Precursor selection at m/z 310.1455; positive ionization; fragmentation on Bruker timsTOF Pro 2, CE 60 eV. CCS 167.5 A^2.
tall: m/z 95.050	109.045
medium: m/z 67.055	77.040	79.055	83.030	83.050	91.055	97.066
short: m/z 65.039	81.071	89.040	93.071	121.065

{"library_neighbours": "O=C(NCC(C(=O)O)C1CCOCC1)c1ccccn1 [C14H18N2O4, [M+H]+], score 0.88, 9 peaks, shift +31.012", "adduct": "[M+H]+", "neutral_mass": "309.1376", "candidate_formulas": "C16H20FNO4 (+1.9 ppm), C17H16FN5 (-2.4 ppm), C10H21FN5O3P (+5.2 ppm), C13H20N5O2P (+8.9 ppm), C14H19F4NO2 (+9.8 ppm); 31 CHNOPSFCl formulas within 10 ppm", "formula": "C16H20FNO4", "smiles": "O=C(Cc1ccccc1F)NCC(C(=O)O)C1CCOCC1"}
